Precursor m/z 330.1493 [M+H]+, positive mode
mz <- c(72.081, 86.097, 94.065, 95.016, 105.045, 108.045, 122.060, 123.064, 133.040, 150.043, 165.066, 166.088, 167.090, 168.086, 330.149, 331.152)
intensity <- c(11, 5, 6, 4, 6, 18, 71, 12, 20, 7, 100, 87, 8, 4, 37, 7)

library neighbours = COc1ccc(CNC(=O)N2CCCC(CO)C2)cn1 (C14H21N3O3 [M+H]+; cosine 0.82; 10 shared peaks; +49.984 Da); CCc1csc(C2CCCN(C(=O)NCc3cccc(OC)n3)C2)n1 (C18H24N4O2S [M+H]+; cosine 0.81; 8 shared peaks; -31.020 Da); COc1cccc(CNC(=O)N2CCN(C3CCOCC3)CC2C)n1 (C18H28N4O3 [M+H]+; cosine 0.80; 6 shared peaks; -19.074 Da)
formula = C14H23N3O4S
smiles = CCN(C(=O)NCc1ccc(OC)nc1)C(C)CS(C)(=O)=O
name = 3-ethyl-3-(1-methanesulfonylpropan-2-yl)-1-[(6-methoxypyridin-3-yl)methyl]urea
instrument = Bruker timsTOF Pro 2
collision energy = 20/40/60 eV combined
ccs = 170.9
